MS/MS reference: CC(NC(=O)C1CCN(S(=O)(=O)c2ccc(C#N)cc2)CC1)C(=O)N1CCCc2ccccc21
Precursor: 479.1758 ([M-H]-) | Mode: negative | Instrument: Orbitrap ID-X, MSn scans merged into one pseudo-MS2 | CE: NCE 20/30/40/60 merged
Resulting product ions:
strong (>30%): 67.0301 102.0349 107.0615 210.1036 238.1348 346.0869
medium (5-30%): 64.9698 83.0614 117.0454 118.0297 132.0815 165.9966 181.0073 182.0723 185.1081 282.1248
weak (<5%): 81.0458 93.0014 130.0655 181.0770
